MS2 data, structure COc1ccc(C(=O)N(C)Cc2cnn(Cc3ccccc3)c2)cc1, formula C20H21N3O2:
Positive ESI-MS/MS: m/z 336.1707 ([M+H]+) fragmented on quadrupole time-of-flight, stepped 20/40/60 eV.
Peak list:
strong (>30%): 91.054 [C7H7+]
medium (5-30%): 135.044 [C8H7O2+] 171.092 [C11H11N2+] 336.171 [C20H22N3O2+]
weak (<5%): 65.039 [C5H5+] 81.045 [C4H5N2+] 256.134
